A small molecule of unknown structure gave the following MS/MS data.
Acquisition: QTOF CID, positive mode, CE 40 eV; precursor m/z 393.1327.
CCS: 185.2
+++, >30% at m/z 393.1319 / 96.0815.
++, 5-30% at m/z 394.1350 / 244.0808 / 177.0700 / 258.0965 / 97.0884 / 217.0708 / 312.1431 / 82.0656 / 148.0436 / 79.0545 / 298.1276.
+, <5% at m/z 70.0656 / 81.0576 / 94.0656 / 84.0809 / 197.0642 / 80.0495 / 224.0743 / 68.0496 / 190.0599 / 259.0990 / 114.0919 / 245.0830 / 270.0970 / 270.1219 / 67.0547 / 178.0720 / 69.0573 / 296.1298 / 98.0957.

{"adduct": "[M+H]+", "formula": "C14H19F3N6O2S", "smiles": "Cc1c(N2CCC(CS(N)(=O)=O)CC2)nn2c(C(F)(F)F)nnc2c1C"}
